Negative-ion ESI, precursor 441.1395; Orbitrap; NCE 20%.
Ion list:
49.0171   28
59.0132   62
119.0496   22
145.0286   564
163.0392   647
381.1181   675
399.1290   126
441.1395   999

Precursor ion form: [M-H]-. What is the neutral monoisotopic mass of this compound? 442.1475. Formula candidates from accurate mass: C19H21F3N4O5 (+0.8 ppm), C22H23FN4O3S (-1.6 ppm), C20H26O11 (-1.7 ppm), C19H29F3O4S2 (+1.9 ppm); 130 CHNOPSFCl formulas within 5 ppm. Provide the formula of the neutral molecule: C20H26O11. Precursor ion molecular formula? C20H25O11-. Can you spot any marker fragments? 163.0392 = coumarate, 59.0132 = acetate or sugar cross-ring ion. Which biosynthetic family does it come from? Shikimates and Phenylpropanoids / Phenylpropanoids (C6-C3). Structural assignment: CC(=O)OCC(COC1OC(CO)C(O)C(O)C1O)OC(=O)C=Cc1ccc(O)cc1. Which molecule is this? Regaloside I. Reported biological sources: Lilium auratum.
